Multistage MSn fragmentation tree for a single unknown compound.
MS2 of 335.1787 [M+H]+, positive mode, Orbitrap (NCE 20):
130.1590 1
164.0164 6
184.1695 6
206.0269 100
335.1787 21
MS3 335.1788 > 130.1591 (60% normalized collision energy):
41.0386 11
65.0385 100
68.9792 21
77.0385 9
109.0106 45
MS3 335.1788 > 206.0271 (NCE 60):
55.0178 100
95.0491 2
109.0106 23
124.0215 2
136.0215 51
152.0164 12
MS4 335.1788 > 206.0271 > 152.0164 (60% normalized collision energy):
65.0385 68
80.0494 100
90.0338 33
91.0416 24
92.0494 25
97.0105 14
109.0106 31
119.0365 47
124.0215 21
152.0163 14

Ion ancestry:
C18H27N2O2S+ -(C10H7NO2S)-> C8H20N+
C18H27N2O2S+ -(C8H19N)-> C10H8NO2S+ -(C3H2O)-> C7H6NOS+
formula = C18H26N2O2S
smiles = CCCCN(CCCC)C(=O)CCn1c(=O)sc2ccccc21
